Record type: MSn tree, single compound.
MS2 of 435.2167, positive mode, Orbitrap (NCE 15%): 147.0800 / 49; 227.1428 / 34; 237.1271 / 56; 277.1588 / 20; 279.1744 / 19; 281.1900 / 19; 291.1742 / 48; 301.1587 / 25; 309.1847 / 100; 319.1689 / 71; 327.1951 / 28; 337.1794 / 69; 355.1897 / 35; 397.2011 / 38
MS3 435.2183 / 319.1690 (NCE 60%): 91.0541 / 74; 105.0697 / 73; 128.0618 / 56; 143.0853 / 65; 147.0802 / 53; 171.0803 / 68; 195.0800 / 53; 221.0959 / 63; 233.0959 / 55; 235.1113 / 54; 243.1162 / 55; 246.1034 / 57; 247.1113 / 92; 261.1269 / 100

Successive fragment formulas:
C24H32FO6+, minus C2H9FO4 gives C22H23O2+
Adduct	[M+H]+
Formula	C24H31FO6
Smiles	CC(=O)OCC(=O)C1(O)C(C)CC2C3CCC4=CC(=O)C=CC4(C)C3(F)C(O)CC21C
Name	Dexamethasone acetate
